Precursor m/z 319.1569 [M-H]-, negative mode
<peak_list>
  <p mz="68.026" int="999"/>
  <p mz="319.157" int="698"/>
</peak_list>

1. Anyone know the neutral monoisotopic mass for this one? 320.1637
2. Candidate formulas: C19H20N4O (+1.5 ppm), C12H17FN10 (+6.3 ppm), C16H26F2O2S (+6.3 ppm), C10H23F3N4O4 (-9.3 ppm), C13H24F4O4 (+9.7 ppm); 32 CHNOPSFCl formulas within 10 ppm
3. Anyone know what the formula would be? C19H20N4O
4. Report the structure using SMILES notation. Cc1cccc(-c2ccc(CNC(=O)CCn3cncn3)cc2)c1
5. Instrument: Bruker timsTOF Pro 2
6. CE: 20/40/60 eV combined
7. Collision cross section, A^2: 190.2
